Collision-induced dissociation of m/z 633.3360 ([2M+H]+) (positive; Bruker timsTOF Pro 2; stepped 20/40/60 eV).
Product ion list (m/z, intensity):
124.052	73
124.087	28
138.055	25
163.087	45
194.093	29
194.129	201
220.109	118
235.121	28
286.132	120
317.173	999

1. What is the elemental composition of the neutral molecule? C15H20N6O2
2. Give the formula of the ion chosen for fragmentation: C30H41N12O4+
3. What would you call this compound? (2S,3S)-1-methyl-N,2-bis(1-methyl-1H-imidazol-2-yl)-6-oxopiperidine-3-carboxamide
4. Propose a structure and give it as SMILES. CN1C(=O)CCC(C(=O)Nc2nccn2C)C1c1nccn1C
